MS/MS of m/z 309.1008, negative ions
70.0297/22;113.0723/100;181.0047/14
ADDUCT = [M-H]-
FORMULA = C15H19ClN2O3
FRAGMENTS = 113.0723 C5H9N2O-; 70.0297 C3H4NO-
SMILES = COC(=O)CC(NC(=O)C1CCNC1)c1ccc(Cl)cc1
INSTRUMENT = Bruker timsTOF Pro 2
COLLISION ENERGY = 20 eV
CCS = 174.0
